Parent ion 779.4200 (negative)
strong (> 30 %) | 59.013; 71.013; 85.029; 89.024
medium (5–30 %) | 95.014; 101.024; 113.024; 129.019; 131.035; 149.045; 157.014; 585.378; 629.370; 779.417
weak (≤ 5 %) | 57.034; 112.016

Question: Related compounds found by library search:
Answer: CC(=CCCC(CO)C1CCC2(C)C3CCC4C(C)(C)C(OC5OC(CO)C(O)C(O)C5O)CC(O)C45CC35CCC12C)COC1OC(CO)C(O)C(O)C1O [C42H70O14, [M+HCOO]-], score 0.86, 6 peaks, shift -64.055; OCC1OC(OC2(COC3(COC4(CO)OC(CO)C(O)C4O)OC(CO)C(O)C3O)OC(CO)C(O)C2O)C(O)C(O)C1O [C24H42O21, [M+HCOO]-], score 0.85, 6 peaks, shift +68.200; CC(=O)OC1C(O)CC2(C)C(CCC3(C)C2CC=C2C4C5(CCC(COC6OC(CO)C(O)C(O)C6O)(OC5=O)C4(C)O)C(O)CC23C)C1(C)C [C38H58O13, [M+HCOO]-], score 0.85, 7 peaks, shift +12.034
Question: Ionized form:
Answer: [M-H]-
Question: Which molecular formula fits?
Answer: C41H64O14
Question: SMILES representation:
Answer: CC1(C)CCC2(C(=O)O)CCC3(C)C(=CCC4C5(C)CCC(OC6OC(C(=O)O)C(OC7OCC(O)C(O)C7O)C(O)C6O)C(C)(C)C5CCC43C)C2C1O
Question: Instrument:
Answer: Orbitrap ID-X
Question: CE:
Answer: NCE 20/30/60 merged
